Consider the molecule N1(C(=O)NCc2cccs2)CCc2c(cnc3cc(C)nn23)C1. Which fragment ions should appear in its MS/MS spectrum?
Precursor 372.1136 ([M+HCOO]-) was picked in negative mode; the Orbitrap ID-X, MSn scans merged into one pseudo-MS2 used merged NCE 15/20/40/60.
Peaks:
ions = [(41.9984,6,"CNO-"),(44.9977,97),(82.9961,15,"C4H3S-"),(106.0412,7),(110.0070,5,"C5H4NS-"),(132.0567,55,"C7H6N3-"),(138.0019,10,"C6H4NOS-"),(158.0724,7,"C9H8N3-"),(160.0878,29,"C9H10N3-"),(170.0725,3,"C10H8N3-"),(187.0986,100,"C10H11N4-"),(326.1071,74,"C16H16N5OS-")]
